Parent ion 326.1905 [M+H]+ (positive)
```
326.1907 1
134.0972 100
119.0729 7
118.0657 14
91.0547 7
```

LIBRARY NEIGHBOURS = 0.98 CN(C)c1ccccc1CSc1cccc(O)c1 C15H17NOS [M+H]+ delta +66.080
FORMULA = C16H27N3O2S
PRECURSOR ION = C16H28N3O2S+
FRAGMENTS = 134.0972 C9H12N+, 119.0729 C8H9N+, 118.0657 C8H8N+, 91.0547 C7H7+
DIAGNOSTIC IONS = 91.0547 = benzyl/tropylium
RDBE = 5
SMILES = CN(C)c1ccccc1CN1CCCCC1CNS(C)(=O)=O
INSTRUMENT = Bruker timsTOF Pro 2
COLLISION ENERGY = stepped 20/40/60 eV
CCS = 169.9
